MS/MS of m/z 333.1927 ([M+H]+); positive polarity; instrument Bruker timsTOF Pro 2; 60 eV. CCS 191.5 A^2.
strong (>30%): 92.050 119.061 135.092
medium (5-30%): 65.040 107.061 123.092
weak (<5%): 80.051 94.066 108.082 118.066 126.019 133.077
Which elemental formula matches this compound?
C17H24N4O3
Structure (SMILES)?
CN(C)c1cccnc1CNC(=O)c1cc(COC(C)(C)C)on1
